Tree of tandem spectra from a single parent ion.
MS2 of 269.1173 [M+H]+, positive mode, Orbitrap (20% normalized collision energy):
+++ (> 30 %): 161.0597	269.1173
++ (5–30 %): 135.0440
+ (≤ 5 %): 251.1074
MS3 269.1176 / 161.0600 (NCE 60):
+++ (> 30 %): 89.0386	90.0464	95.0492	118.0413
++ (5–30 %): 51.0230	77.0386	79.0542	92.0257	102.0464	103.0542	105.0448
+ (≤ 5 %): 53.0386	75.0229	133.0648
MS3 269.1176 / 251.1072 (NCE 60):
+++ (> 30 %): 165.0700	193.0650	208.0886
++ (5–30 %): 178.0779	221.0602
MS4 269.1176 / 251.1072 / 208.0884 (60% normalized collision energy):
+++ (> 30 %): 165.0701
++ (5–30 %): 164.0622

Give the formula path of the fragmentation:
C17H17O3+, minus C7H8O gives C10H9O2+
C17H17O3+, minus H2O gives C17H15O2+, minus C2H3O gives C15H12O+
Formula: C17H16O3
Smiles: COc1ccc(C=CC(=O)c2ccc(OC)cc2)cc1
Name: 4,4'-Dimethoxychalcone
